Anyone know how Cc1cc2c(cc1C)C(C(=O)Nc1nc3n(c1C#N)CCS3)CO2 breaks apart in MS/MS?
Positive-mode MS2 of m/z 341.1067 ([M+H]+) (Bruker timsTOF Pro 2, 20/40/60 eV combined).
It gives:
341.1070; 687
179.0390; 51
167.0389; 521
147.0808; 999
140.0280; 49
119.0859; 792
117.0703; 53
91.0546; 150
Collision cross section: 183.1
